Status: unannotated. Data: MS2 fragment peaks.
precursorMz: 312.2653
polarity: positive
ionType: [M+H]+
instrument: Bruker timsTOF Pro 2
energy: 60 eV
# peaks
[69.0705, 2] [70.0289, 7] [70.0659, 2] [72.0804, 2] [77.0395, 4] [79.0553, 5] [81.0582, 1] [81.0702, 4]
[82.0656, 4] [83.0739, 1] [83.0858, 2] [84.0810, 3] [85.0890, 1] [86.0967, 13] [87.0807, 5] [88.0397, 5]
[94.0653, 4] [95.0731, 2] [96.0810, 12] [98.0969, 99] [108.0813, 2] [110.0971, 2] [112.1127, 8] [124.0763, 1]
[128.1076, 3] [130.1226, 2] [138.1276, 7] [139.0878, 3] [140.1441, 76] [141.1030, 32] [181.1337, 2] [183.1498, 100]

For [M+H]+ the neutral molecule weighs 312.2653 - 1.0073 = 311.2580.
Only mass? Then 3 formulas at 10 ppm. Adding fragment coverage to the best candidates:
C17H33N3O2 +2.4 ppm, 99%
C10H30FN9O +7.4 ppm, 8%
C12H31F2N7 -9.2 ppm, 5%
Scoring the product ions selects C17H33N3O2 (mass error +2.4 ppm, RDBE 3).
Subformula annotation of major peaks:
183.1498 C10H19N2O+, loss of C7H15NO
141.1030 C7H13N2O+, loss of C10H21NO
140.1441 C9H18N+, loss of C8H16N2O2
98.0969 C6H12N+, loss of C11H22N2O2
86.0967 C5H12N+, loss of C12H22N2O2
Pieces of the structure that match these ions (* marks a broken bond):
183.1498 *C(=O)NCC1CCN(CCC)CC1
141.1030 *C(=O)NCC1CCN(*)CC1
140.1441 *CC1CCN(CCC)CC1
Candidate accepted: CCCN1CCC(CNC(=O)N2CCOC(C)(CC)C2)CC1, C17H33N3O2.
